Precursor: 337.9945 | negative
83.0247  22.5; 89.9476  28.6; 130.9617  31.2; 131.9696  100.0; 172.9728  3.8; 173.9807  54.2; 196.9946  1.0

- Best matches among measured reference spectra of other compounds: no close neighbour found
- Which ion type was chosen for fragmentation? [M-H]-
- Determine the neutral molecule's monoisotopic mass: 339.0015
- Formula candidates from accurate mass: C12H10ClN5OS2 (+0.7 ppm), C10H7ClN7O3P (-5.5 ppm), C11H11F2NO5S2 (-8.5 ppm); 102 CHNOPSFCl formulas within 10 ppm
- Molecular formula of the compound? C12H10ClN5OS2
- Which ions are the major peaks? 173.9807 C4H4N3OS2-, 131.9696 C2H2N3S2-
- Inferred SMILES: CC(=O)Nc1nnc(SCc2nc3cc(Cl)ccc3[nH]2)s1
- MS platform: Bruker timsTOF Pro 2
- Collision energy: 40 eV
- Collision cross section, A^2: 176.2
